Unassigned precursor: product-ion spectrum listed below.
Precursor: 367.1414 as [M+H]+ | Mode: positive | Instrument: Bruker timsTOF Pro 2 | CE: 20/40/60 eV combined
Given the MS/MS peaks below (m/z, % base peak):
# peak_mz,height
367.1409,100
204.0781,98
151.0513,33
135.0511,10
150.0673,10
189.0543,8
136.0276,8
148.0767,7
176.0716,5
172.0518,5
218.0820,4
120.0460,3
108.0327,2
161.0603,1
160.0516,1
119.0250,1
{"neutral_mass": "366.1328", "precursor_ion": "C19H19N4O4+", "formula": "C19H18N4O4", "rdbe": "13", "groups": "lactam, methoxy, benzene ring, pyridine", "smiles": "COc1ccc(-c2noc(CCN3C(=O)C(C)Oc4ccccc43)n2)cn1"}
